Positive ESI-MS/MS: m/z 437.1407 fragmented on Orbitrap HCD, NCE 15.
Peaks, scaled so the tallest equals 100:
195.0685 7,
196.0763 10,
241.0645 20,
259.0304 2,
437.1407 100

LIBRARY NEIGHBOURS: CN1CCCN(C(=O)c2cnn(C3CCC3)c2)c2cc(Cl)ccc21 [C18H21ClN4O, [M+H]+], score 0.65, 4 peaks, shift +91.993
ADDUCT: [M+H]+
CANDIDATE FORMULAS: C13H24F3N4O7P (-0.1 ppm), C20H25ClN4O3S (-0.4 ppm), C19H17FN10S (-1.9 ppm), C15H28ClF3N4OS2 (-2.5 ppm), C13H21F5N6O3S (+4.2 ppm); 126 CHNOPSFCl formulas within 5 ppm
FORMULA: C20H25ClN4O3S
SMILES: c1cc(Cl)ccc1N1CCN(S(=O)(=O)c2cc3n(c2)CCCN(CC)C3=O)CC1
NAME: 8-{[4-(4-CHLOROPHENYL)PIPERAZIN-1-YL]SULFONYL}-2-ETHYL-1H,2H,3H,4H,5H-PYRROLO[1,2-A][1,4]DIAZEPIN-1-ONE
